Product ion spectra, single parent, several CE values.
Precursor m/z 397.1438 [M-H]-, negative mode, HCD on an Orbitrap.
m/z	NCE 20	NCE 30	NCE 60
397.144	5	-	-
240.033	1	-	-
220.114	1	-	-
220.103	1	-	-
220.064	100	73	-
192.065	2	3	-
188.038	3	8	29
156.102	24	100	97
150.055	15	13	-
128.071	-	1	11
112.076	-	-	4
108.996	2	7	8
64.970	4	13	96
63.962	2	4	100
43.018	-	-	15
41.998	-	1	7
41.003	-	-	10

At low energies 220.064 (C8H14NO4S-) dominates the spectrum; 63.962 (O2S-) does so at high energies.
- Key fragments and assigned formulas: 220.064 C8H14NO4S-; 188.038 C7H10NO3S-; 156.102 C8H14NO2-; 150.055 C8H8NO2-; 128.071 C6H10NO2-; 64.970 HO2S-; 63.962 O2S-; 43.018 C2H3O-
- Chemical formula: C18H26N2O6S
- SMILES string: CCOC(=O)C1CCN(S(=O)(=O)CCNC(=O)c2ccc(OC)cc2)CC1
